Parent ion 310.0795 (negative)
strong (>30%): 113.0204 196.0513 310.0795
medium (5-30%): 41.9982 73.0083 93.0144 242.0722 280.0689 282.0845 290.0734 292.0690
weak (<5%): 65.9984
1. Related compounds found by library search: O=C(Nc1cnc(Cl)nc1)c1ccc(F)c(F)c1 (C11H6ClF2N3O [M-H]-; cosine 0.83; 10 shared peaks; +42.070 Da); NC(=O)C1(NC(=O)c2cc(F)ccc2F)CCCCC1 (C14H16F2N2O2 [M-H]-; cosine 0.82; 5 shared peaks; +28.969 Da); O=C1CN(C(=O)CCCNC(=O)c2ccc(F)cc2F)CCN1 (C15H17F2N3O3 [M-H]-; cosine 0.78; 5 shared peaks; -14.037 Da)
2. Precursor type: [M-H]-
3. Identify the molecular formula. C17H11F2N3O
4. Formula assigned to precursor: C17H10F2N3O-
5. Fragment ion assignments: 290.0734 C17H9FN3O-; 196.0513 C11H6N3O-; 113.0204 C6H3F2-; 93.0144 C6H2F-; 41.9982 CNO-
6. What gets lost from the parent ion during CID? FH (hydrogen fluoride) to 290.0734
7. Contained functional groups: amide, benzene ring, pyrimidine, aryl fluoride
8. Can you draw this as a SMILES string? O=C(Nc1cnc(-c2ccccc2)nc1)c1ccc(F)c(F)c1
9. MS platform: Orbitrap ID-X, MSn scans merged into one pseudo-MS2
10. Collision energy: stepped or merged NCE 20/40/45/60
